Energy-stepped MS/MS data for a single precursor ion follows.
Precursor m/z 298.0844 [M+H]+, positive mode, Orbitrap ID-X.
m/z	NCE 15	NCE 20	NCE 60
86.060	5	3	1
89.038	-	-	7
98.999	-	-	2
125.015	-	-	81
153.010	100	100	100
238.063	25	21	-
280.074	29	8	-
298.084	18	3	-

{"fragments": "280.074 C14H15ClNO3+; 238.063 C12H13ClNO2+; 153.010 C8H6ClO+; 125.015 C7H6Cl+", "formula": "C14H16ClNO4", "smiles": "Cc1cccc(C(=O)N2CCOCC2CC(=O)O)c1Cl", "name": "2-[4-(2-chloro-3-methylbenzoyl)morpholin-3-yl]acetic acid"}
